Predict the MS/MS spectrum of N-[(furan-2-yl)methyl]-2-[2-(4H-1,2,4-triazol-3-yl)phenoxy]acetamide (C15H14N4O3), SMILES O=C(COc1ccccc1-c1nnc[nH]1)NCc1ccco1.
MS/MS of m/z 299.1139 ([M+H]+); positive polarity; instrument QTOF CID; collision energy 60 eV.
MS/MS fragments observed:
peaks = [(81.0336,0.303),(92.0495,0.050),(95.0241,1.000),(102.0340,0.073),(120.0443,0.180),(134.0710,0.035),(147.0558,0.042),(162.0667,0.177)]
